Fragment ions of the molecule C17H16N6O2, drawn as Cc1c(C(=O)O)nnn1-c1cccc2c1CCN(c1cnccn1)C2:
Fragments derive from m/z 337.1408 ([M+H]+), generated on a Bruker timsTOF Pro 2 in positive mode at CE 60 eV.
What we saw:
LARGE: 143.073	154.066 | MEDIUM: 115.054 [C9H7+]	128.062	130.065 [C9H8N+]	142.065	156.081	157.089	158.096	167.073	168.081
CCS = 188.4
